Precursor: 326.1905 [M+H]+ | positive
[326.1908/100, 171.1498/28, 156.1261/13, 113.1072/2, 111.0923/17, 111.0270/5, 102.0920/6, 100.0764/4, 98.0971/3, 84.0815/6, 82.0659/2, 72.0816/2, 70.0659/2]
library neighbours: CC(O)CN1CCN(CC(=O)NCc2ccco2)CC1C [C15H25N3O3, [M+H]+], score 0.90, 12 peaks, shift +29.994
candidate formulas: C13H28FN3O3S (-1.0 ppm), C16H27N3O2S (+2.5 ppm), C15H29ClFNO3 (+3.8 ppm), C14H29FNO4P (+4.3 ppm), C9H24FN9OS (+7.3 ppm); 26 CHNOPSFCl formulas within 10 ppm
formula: C16H27N3O2S
smiles: CC(O)CN1CCN(CC(=O)NCCc2ccsc2)CC1C
instrument: Bruker timsTOF Pro 2
collision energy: stepped 20/40/60 eV
ccs: 176.4
